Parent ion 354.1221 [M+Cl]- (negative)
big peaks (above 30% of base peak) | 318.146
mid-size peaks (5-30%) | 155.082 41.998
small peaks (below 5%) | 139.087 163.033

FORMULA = C16H21N3O4
SMILES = CCC(CC)C(=O)Nc1nonc1-c1ccc(OC)c(OC)c1
INSTRUMENT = Orbitrap ID-X
COLLISION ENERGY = 20% (normalized)
